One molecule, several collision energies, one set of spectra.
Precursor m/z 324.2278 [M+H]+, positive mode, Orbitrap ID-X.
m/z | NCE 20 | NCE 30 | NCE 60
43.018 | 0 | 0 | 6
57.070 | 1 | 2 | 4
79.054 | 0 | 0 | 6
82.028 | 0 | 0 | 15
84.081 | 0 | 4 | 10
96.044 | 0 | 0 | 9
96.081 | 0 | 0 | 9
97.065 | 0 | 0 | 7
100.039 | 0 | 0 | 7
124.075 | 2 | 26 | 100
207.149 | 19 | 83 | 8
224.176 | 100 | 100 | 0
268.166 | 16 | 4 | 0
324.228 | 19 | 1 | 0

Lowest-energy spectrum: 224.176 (C12H22N3O+) on top. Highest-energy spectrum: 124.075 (C7H10NO+) on top.
Question: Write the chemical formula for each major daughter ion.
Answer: 268.166 C13H22N3O3+; 224.176 C12H22N3O+; 207.149 C12H19N2O+; 124.075 C7H10NO+; 82.028 C4H4NO+
Question: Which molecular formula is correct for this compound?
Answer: C17H29N3O3
Question: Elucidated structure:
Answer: CC(C)c1ocnc1CN1CCC(NC(=O)OC(C)(C)C)CC1
Question: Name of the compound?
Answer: tert-butyl N-(1-{[5-(propan-2-yl)-1,3-oxazol-4-yl]methyl}piperidin-4-yl)carbamate
